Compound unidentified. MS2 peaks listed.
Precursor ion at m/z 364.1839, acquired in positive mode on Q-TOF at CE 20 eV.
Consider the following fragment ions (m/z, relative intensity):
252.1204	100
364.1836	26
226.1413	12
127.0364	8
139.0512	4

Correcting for [M+H]+, the parent compound comes out at 364.1839 - 1.0073 = 363.1766 Da.
Of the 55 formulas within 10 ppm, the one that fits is C19H23F2N3O2 (+2.2 ppm, RDBE 9).
Reading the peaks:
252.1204 C14H16F2NO+, loss of C5H8N2O
226.1413 C13H18F2N+, loss of C6H6N2O2
139.0512 C6H7N2O2+, loss of C13H17F2N
127.0364 C7H5F2+, loss of C12H19N3O2
Substructures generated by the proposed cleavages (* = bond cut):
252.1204 *C(=O)N1CCC(CCc2ccc(F)cc2F)CC1
226.1413 *N1CCC(CCc2ccc(F)cc2F)CC1
139.0512 *C(=O)NCc1cc(C)on1
127.0364 *Cc1ccc(F)cc1F
The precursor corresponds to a C19H23F2N3O2 species with structure C1CN(C(=O)NCc2cc(C)on2)CCC1CCc1ccc(F)cc1F.
